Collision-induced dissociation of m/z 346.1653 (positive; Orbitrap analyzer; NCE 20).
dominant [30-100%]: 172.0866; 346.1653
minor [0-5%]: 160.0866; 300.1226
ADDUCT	[M+H]+
NEUTRAL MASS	345.1590
PRECURSOR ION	C20H20N5O+
FORMULA	C20H19N5O
RDBE	14
GROUPS	amide, benzene ring, pyridine, indole, pyrazole
SMILES	Cn1nccc1-c1ccc(CNC(=O)Cn2ccc3ccccc32)cn1
